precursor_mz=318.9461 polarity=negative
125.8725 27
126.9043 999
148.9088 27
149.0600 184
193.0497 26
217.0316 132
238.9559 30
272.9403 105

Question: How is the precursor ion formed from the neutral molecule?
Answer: [M+HCOO]-
Question: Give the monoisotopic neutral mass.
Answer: 273.9491
Question: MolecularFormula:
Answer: C9H7IO2
Question: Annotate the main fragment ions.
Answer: 272.9403 C9H6IO2-; 126.9043 I-
Question: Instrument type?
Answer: Orbitrap ID-X
Question: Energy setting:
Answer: NCE 45
